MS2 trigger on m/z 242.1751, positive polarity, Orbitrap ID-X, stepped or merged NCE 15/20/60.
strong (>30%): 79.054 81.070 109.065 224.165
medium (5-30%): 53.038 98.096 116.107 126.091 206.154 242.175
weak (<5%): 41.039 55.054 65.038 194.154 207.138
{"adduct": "[M+H]+", "neutral_mass": "241.1678", "precursor_ion": "C13H24NO3+", "fragments": "224.165 C13H22NO2+, 109.065 C7H9O+, 81.070 C6H9+", "neutral_losses": "H2O (water) to 224.165", "formula": "C13H23NO3", "rdbe": "3", "class": "Fatty amides", "groups": "amide; alcohol", "smiles": "CC=CC=C(C)C(=O)NC(CO)C(C)(O)CC"}
